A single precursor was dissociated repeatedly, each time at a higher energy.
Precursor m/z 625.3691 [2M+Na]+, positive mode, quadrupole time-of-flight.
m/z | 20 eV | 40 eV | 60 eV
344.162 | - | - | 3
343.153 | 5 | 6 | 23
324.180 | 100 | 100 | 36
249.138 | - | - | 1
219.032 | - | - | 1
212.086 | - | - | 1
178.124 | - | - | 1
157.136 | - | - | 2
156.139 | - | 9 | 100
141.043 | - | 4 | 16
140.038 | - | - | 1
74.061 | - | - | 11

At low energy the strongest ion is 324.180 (C16H23N5NaO+), but at high energy 156.139 (C9H18NO+) outgrows it.
FORMULA: C16H23N5O
SMILES: OCCN(Cc1nnnn1-c1ccccc1)C1CCCCC1
